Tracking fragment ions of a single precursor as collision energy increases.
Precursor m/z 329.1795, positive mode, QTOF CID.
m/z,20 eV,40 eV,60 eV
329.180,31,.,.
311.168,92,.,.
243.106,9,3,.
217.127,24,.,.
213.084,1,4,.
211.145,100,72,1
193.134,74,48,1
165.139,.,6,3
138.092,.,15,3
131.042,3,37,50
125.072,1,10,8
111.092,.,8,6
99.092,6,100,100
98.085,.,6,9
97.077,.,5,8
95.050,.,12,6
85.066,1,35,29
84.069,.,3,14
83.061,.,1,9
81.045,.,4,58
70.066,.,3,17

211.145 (C11H19N2O2+) dominates at low energy and 99.092 (C5H11N2+) at high energy.
1. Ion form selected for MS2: [M+H]+
2. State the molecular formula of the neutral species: C15H22F2N4O2
3. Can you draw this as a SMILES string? CC(O)(C(=O)N1CCN(Cc2nccn2C(F)F)CC1)C1CC1
